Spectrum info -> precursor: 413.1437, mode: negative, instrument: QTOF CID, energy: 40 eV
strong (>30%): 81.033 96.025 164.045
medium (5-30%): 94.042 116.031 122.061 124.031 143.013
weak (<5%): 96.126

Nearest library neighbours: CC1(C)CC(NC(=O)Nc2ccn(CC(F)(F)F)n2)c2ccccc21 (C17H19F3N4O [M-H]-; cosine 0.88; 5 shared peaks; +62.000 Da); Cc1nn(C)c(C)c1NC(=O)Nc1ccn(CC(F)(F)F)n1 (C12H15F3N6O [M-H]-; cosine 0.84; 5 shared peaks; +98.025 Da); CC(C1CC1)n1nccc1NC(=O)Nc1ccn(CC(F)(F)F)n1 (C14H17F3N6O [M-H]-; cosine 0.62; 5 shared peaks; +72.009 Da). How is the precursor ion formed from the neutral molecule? [M+HCOO]-. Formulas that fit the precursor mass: C17H19F3N4O2 (-1.4 ppm), C22H24O3S (+2.4 ppm), C13H21N8O3P (-5.2 ppm), C17H28ClF2O2P (-7.8 ppm); 92 CHNOPSFCl formulas within 10 ppm. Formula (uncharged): C17H19F3N4O2. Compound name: 1-[(2-cyclobutoxyphenyl)methyl]-3-[1-(2,2,2-trifluoroethyl)-1H-pyrazol-3-yl]urea. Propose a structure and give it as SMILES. c1(CNC(=O)Nc2ccn(CC(F)(F)F)n2)ccccc1OC1CCC1.
